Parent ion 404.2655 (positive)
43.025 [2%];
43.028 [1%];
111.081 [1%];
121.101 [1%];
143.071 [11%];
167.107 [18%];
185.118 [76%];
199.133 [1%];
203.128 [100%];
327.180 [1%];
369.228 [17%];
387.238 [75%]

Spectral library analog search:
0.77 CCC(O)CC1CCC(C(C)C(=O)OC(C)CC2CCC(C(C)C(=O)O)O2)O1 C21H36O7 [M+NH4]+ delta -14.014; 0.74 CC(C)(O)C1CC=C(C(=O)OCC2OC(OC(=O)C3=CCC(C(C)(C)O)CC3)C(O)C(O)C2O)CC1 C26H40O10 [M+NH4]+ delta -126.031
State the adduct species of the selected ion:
[M+NH4]+
What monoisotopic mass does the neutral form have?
386.2305
Formula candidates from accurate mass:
C14H36ClN6O2P (-2.4 ppm), C20H34O7 (+3.2 ppm), C18H31FN4O4 (-3.3 ppm), C21H33ClF2N2 (+4.2 ppm); 26 CHNOPSFCl formulas within 5 ppm
What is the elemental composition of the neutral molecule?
C20H34O7
Which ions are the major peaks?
387.238 C20H35O7+; 369.228 C20H33O6+; 203.128 C10H19O4+; 185.118 C10H17O3+; 167.107 C10H15O2+; 143.071 C7H11O3+
Canonical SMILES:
O1C(CC(C)O)CCC1C(C)C(=O)OC(C)CC1CCC(C(C)C(=O)O)O1
Instrument:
Orbitrap ID-X
Which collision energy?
NCE 15%
